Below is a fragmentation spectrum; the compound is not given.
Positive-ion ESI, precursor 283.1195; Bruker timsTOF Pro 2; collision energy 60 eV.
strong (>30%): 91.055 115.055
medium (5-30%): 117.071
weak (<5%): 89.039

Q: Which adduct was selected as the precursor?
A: [M+H]+
Q: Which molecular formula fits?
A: C15H14N4O2
Q: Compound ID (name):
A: 3-[(5-methyl-1,2,4-oxadiazol-3-yl)methyl]-5-(1-phenylcyclopropyl)-1,2,4-oxadiazole
Q: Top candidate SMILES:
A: Cc1nc(Cc2noc(C3(c4ccccc4)CC3)n2)no1
